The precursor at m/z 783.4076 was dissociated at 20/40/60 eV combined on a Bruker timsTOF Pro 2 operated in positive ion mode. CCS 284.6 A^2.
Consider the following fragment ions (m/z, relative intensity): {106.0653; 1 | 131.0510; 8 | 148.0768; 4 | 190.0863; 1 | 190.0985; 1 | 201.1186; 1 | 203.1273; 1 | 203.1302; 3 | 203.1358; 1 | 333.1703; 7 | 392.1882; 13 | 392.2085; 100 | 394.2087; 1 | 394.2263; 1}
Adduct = [2M+H]+
Neutral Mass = 391.2008
Formula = C22H25N5O2
Fragments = 392.2085 C22H26N5O2+, 333.1703 C20H21N4O+, 131.0510 C9H7O+
Smiles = CC(=O)NC(Cc1nc(-c2ccc(N3CCCCC3)nc2)no1)c1ccccc1
